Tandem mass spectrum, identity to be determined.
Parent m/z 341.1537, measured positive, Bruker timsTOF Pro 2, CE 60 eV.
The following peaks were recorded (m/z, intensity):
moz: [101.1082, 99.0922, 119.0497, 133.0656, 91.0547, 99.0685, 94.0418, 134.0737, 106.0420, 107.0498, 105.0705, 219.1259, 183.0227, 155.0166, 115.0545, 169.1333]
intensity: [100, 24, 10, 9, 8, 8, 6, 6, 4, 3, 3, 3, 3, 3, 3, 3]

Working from [M+H]+: M = 341.1537 - 1.0073 = 340.1464 Da.
Elemental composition C16H24N2O4S (+2.2 ppm, RDBE 6), picked from 60 formulas within 10 ppm.
Breaking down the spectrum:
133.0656 C9H9O+, loss of C7H16N2O3S
119.0497 C8H7O+, loss of C8H18N2O3S
101.1082 C5H13N2+, loss of C11H12O4S
99.0922 C5H11N2+, loss of C11H14O4S
91.0547 C7H7+, loss of C9H18N2O4S
Substructures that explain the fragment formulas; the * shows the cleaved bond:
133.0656 *CCCOc1ccc(*)cc1
119.0497 *CCOc1ccc(*)cc1
101.1082 *N1CCN(C)CC1
99.0922 *N1CCN(C)CC1
The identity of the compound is C1CN(C)CCN1C(=O)CCCOc1ccc(S(C)(=O)=O)cc1, formula C16H24N2O4S.
